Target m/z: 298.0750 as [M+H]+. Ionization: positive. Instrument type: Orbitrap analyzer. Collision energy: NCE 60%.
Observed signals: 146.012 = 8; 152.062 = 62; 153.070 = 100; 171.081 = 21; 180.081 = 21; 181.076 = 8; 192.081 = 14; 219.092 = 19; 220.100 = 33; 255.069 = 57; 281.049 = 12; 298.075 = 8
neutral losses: H3N (ammonia) to 281.049
formula: C16H12ClN3O
smiles: Nc1nc(=O)n(-c2cccc(-c3ccccc3)c2)cc1Cl
